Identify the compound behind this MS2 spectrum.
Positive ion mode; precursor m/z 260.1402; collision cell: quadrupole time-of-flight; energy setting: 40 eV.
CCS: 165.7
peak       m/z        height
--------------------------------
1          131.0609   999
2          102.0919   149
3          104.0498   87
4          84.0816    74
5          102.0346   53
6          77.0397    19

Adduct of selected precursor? [M+H]+
Neutral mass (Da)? 259.1321
What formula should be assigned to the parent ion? C14H18N3O2+
What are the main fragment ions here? 131.0609 C8H7N2+; 104.0498 C7H6N+; 102.0919 C5H12NO+; 102.0346 C7H4N+; 84.0816 C5H10N+
Looking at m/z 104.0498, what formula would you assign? C7H6N+
Loss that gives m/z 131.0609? C6H11NO2
Q: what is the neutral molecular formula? C14H17N3O2
Index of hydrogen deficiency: 8
Output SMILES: N#Cc1ccc(NCC(=O)N2CCCC2CO)cc1
